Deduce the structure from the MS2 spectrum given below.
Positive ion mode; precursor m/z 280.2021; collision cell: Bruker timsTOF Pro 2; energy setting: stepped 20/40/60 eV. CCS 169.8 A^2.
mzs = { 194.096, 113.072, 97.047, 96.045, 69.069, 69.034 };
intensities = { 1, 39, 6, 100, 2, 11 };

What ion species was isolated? [M+H]+
Neutral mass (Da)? 279.1947
Composition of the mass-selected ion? C15H26N3O2+
Dominant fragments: 113.072 C5H9N2O+; 96.045 C5H6NO+; 69.034 C4H5O+
Suggest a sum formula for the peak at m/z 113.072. C5H9N2O+
What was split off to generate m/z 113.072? C10H17NO
Formula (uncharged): C15H25N3O2
Number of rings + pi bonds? 5
Putative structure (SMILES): o1cnc(CNC(=O)NC2CCCCC2C(C)C)c1C
Identify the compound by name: 3-[(5-methyl-1,3-oxazol-4-yl)methyl]-1-[2-(propan-2-yl)cyclohexyl]urea
